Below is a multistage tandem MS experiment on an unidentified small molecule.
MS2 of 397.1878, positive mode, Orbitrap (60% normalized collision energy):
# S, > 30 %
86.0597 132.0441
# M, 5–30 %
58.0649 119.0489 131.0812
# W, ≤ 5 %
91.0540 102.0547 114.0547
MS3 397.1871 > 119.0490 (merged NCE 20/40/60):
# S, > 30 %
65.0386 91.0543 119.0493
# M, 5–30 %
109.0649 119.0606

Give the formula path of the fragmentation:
C21H25N4O4+ -(C13H18N4O3)-> C8H7O+
Q: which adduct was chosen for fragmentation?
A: [M+H]+
Q: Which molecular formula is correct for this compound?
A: C21H24N4O4
Q: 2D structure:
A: c1cc(C)ccc1C(=O)Nc1cccc(CNC(=O)N2CCOC(C(N)=O)C2)c1
